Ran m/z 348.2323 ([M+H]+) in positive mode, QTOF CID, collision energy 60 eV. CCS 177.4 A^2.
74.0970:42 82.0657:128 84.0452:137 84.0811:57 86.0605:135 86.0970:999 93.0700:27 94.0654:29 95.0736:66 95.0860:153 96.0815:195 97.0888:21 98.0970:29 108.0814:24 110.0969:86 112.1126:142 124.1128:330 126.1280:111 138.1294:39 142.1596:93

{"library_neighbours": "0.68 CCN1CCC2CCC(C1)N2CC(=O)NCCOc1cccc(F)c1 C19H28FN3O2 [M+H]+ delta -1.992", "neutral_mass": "347.2243", "formula": "C16H33N3O3S", "fragments": "124.1128 C8H14N+, 96.0815 C6H10N+, 86.0970 C5H12N+", "rdbe": "2", "name": "diethyl({3-[1-(morpholine-4-sulfonyl)piperidin-4-yl]propyl})amine", "smiles": "CCN(CC)CCCC1CCN(S(=O)(=O)N2CCOCC2)CC1"}
